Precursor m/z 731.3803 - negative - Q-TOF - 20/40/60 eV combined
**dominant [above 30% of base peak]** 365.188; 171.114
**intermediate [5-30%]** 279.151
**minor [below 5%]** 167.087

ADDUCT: [2M-H]-
FORMULA: C22H26N2O3
SMILES: CC(CC(=O)O)N1CCN(C(=O)C(c2ccccc2)c2ccccc2)CC1
NAME: 3-[4-(2,2-diphenylacetyl)piperazin-1-yl]butanoic acid
